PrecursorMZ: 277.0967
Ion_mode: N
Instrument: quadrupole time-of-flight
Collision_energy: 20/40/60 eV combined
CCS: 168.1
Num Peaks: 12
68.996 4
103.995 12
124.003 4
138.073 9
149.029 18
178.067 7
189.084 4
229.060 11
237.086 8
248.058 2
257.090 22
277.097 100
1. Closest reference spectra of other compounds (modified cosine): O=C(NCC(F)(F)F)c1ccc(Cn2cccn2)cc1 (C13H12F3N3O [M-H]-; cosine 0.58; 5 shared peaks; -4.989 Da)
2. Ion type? [M-H]-
3. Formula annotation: C12H14F4N2O
4. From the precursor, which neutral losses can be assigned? FH (hydrogen fluoride) to 257.090
5. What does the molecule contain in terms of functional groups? amide; aniline nitrogen; benzene ring; trifluoromethyl; aryl fluoride
6. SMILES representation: CCN(CC(=O)NCC(F)(F)F)c1cccc(F)c1
7. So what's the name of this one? 2-[ethyl(3-fluorophenyl)amino]-N-(2,2,2-trifluoroethyl)acetamide
